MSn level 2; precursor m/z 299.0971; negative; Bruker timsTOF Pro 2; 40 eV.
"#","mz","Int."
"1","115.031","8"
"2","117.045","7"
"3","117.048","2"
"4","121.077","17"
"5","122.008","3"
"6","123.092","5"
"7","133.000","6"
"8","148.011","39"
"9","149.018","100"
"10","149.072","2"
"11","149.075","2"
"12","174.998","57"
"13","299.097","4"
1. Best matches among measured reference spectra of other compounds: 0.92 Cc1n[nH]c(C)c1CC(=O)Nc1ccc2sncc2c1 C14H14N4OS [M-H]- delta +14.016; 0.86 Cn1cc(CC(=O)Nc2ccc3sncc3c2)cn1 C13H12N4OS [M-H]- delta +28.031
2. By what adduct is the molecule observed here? [M-H]-
3. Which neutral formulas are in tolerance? C15H16N4OS (-0.4 ppm), C12H23ClFO3P (-4.5 ppm), C10H22FN2O3PS (-9.7 ppm); 40 CHNOPSFCl formulas within 10 ppm
4. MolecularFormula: C15H16N4OS
5. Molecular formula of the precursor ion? C15H15N4OS-
6. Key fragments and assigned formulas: 174.998 C8H3N2OS-, 149.018 C7H5N2S-, 148.011 C7H4N2S-, 121.077 C7H9N2-, 115.031 C7H3N2-
7. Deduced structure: Cc1n[nH]c(C)c1C(C)C(=O)Nc1ccc2sncc2c1
